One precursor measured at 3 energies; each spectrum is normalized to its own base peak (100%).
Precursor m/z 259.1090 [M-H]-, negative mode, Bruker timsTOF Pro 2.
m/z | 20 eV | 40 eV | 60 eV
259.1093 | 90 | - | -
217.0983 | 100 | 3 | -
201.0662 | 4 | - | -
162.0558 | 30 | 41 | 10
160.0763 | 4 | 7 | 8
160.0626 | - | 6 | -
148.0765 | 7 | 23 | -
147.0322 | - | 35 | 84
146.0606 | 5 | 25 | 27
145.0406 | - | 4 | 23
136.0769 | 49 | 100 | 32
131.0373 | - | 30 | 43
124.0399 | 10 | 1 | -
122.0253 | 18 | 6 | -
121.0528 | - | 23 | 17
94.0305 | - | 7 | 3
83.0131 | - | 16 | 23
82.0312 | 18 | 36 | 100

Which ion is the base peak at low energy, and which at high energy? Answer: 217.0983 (C12H13N2O2-) and 82.0312 (C4H4NO-), respectively.
Fragments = 217.0983 C12H13N2O2-; 162.0558 C9H8NO2-; 148.0765 C9H10NO-; 147.0322 C8H5NO2-; 146.0606 C9H8NO-; 136.0769 C8H10NO-; 131.0373 C8H5NO-; 122.0253 C6H4NO2-
Formula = C14H16N2O3
Smiles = CCc1ccc(O)c(NC(=O)Cc2cc(C)on2)c1
Name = N-(5-ethyl-2-hydroxyphenyl)-2-(5-methyl-1,2-oxazol-3-yl)acetamide
